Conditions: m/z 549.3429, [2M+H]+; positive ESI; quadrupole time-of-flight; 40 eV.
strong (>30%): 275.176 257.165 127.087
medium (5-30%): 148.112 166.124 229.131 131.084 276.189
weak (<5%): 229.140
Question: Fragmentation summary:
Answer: 275.176 C16H23N2O2+; 257.165 C16H21N2O+; 166.124 C10H16NO+; 148.112 C10H14N+; 131.084 C10H11+; 127.087 C6H11N2O+
Question: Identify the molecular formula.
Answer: C16H22N2O2
Question: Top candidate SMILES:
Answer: C(=O)(CC(C)(C)C#N)NCC(CCO)c1ccccc1
Question: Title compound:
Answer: 3-cyano-N-(4-hydroxy-2-phenylbutyl)-3,3-dimethylpropanamide
